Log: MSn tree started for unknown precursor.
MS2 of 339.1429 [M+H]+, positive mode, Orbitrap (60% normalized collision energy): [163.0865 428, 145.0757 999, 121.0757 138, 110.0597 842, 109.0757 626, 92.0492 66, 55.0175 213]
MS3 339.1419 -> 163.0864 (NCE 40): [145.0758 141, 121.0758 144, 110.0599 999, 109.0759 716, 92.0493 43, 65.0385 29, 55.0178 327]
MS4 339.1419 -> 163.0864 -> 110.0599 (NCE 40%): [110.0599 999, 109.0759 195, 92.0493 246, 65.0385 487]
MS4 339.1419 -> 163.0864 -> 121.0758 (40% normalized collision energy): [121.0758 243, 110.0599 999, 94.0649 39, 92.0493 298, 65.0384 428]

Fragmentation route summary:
C16H18F3N4O+ -(C7H7F3N2)-> C9H11N2O+ -(C3H3N)-> C6H8NO+
C16H18F3N4O+ -(C7H7F3N2)-> C9H11N2O+ -(C2H2O)-> C7H9N2+
- From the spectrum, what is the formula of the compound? C16H17F3N4O
- Suggested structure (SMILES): Cc1ccnc(NC(=O)CCn2nc(C(F)(F)F)cc2C2CC2)c1
